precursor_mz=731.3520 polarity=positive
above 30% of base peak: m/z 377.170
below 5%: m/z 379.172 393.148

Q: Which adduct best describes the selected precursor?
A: [2M+Na]+
Q: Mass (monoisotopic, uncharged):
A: 354.1804
Q: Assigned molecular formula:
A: C18H22N6O2
Q: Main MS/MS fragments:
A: 377.170 C18H22N6NaO2+
Q: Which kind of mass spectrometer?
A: Bruker timsTOF Pro 2
Q: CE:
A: stepped 20/40/60 eV
Q: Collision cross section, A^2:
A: 260.7
